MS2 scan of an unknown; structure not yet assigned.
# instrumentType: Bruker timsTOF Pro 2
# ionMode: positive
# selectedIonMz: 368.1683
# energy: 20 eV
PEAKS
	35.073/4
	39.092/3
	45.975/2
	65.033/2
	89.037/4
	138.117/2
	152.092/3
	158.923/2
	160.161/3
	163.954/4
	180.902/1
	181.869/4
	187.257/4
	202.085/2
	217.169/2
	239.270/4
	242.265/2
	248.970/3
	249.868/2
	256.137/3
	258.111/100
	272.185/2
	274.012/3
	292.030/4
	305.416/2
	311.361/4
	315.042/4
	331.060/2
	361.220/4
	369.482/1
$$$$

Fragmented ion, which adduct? [M+H]+
Predicted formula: C17H20F3N5O
Structural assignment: CC(c1nnnn1C1CC1)N1CCOC(c2ccc(C(F)(F)F)cc2)C1
